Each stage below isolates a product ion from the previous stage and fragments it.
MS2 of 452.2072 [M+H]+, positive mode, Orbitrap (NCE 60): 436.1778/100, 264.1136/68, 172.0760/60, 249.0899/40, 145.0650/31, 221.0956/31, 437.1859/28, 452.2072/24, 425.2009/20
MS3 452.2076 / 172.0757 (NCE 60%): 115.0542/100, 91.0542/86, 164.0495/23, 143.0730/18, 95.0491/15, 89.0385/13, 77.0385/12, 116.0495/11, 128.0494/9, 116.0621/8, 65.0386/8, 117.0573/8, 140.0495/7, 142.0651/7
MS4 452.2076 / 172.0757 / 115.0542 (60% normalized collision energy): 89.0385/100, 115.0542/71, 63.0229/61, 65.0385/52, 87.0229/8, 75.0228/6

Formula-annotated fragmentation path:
C27H26N5O2+, minus C16H16N4O gives C11H10NO+, minus C2H3NO gives C9H7+
{"formula": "C27H25N5O2", "smiles": "COc1ccc2c(Nc3cc(NC(=O)c4cccc(C(C)(C)C#N)c4)ccc3C)ncnc2c1"}
